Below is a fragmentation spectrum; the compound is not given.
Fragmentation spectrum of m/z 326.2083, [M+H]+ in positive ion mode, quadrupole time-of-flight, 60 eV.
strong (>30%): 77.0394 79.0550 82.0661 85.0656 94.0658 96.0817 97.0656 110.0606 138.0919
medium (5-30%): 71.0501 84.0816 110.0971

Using [M+H]+, the arithmetic 326.2083 - 1.0073 gives 325.2010 Da for M.
Mass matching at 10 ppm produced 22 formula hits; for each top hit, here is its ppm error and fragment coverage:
C16H27N3O4 +2.7 ppm, 95%
C14H24FN7O -5.0 ppm, 95%
C21H27NO2 -9.7 ppm, 95%
Equally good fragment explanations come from C16H27N3O4 and C21H27NO2. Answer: C16H27N3O4, with +2.7 ppm error and RDBE 5.
Key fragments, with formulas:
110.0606 C6H8NO+, loss of C10H20N2O3
97.0656 C6H9O+, loss of C10H19N3O3
85.0656 C5H9O+, loss of C11H19N3O3
82.0661 C5H8N+, loss of C11H20N2O4
77.0394 C6H5+, loss of C10H23N3O4
These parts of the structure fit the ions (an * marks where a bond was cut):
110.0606 *CC(=O)NC1(*)CCC1
97.0656 *CC(*)C1CCCO1
85.0656 *C(*)C1CCCO1
On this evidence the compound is 1-[2-methoxy-1-(oxolan-2-yl)ethyl]-3-{6-oxo-5-azaspiro[3.5]nonan-9-yl}urea (C16H27N3O4), SMILES C(COC)(NC(=O)NC1CCC(=O)NC12CCC2)C1CCCO1.
